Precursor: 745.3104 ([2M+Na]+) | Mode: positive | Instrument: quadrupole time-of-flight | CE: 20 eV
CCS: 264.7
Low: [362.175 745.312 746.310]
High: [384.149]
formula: C19H21F2N3O2
